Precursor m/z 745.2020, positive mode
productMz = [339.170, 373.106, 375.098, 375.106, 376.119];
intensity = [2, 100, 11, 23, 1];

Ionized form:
[2M+H]+
Which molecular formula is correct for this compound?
C18H17ClN4O3
MS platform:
Bruker timsTOF Pro 2
Which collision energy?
20 eV
Collision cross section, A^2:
267.9
